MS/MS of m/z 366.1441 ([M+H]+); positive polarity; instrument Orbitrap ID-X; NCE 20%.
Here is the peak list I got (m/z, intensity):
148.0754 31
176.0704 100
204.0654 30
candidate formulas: C14H20N7O3P (+0.8 ppm), C10H25FN3O8P (+1.4 ppm), C20H19N3O4 (-2.0 ppm), C11H21FN7O4P (-2.3 ppm); 40 CHNOPSFCl formulas within 5 ppm
formula: C20H19N3O4
smiles: CCOc1ccccc1-c1noc(CN2C(=O)C(C)Oc3ccccc32)n1
name: 4-{[3-(2-ETHOXYPHENYL)-1,2,4-OXADIAZOL-5-YL]METHYL}-2-METHYL-3,4-DIHYDRO-2H-1,4-BENZOXAZIN-3-ONE
